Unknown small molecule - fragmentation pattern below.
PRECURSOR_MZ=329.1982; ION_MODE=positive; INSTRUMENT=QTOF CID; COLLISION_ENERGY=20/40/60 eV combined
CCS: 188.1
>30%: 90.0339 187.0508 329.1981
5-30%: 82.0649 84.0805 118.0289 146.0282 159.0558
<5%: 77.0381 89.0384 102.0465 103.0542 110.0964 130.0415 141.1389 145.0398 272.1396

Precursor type [M+H]+; M(neutral) = 329.1982 - 1.0073 = 328.1909 Da.
Against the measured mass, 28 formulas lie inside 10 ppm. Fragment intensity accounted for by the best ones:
C11H24N10S +0.9 ppm, 79%
C9H26FN8O2P +2.7 ppm, 66%
C18H24N4O2 +3.0 ppm, 96%
C15H28ClF3N2 +4.9 ppm, 61%
In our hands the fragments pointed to C18H24N4O2: +3.0 ppm, RDBE 9.
Subformula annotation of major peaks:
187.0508 C10H7N2O2+, loss of C8H18N2
159.0558 C9H7N2O+, loss of C9H18N2O
89.0384 C7H5+, loss of C11H20N4O2
84.0805 C5H10N+, loss of C13H15N3O2
82.0649 C5H8N+, loss of C13H17N3O2
These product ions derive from CCCN(C(=O)c1ccc(-c2nnc(C)o2)cc1)C1CCN(C)C1, molecular formula C18H24N4O2.
